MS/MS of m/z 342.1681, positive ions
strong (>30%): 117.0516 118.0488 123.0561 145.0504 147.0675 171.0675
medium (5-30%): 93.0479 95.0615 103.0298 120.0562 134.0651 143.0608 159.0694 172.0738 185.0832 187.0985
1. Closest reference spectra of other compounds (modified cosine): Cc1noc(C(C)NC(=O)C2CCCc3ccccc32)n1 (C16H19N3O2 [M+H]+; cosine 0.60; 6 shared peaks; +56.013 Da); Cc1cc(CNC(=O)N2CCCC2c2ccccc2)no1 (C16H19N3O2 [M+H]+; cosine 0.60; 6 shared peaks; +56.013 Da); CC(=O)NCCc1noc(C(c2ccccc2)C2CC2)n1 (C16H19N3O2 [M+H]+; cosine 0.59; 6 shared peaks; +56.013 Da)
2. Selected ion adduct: [M+H]+
3. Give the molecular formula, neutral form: C16H19N7O2
4. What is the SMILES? Cn1c(N2CCC(Nc3cccc4nncn34)C2)cc(=O)n(C)c1=O
5. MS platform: Bruker timsTOF Pro 2
6. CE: 60 eV
7. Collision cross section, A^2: 181.6
